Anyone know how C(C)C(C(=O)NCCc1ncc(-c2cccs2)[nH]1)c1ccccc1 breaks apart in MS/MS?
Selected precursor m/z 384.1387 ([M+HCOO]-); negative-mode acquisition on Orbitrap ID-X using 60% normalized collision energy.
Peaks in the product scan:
41.9980 = 3.1 / 162.0248 = 5.2 / 163.0326 = 20.6 / 192.0591 = 100.0
